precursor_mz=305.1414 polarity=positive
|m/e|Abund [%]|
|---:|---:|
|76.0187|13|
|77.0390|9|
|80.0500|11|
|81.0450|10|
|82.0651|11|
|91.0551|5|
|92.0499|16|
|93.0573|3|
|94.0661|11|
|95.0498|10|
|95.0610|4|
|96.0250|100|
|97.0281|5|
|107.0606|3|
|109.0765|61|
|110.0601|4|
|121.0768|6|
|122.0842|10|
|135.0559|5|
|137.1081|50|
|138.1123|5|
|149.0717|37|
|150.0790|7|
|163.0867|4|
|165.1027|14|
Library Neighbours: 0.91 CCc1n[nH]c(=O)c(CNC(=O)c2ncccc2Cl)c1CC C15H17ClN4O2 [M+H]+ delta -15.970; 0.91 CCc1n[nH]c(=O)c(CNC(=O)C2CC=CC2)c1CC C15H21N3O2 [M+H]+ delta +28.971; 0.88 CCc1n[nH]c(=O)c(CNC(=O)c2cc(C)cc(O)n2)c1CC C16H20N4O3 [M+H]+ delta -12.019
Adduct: [M+H]+
Neutral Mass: 304.1336
Candidate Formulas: C15H17FN4O2 (+1.9 ppm), C18H16N4O (+5.6 ppm), C8H22F2N6S2 (+8.5 ppm); 34 CHNOPSFCl formulas within 10 ppm
Formula: C15H17FN4O2
Fragments: 165.1027 C9H13N2O+, 109.0765 C6H9N2+, 96.0250 C5H3FN+
Groups: amide; pyridine; aryl fluoride
Smiles: CCc1n[nH]c(=O)c(CNC(=O)c2ccc(F)cn2)c1CC
Name: N-[(5,6-diethyl-3-oxo-2,3-dihydropyridazin-4-yl)methyl]-5-fluoropyridine-2-carboxamide
Instrument: Bruker timsTOF Pro 2
Collision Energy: 60 eV
Ccs: 168.0
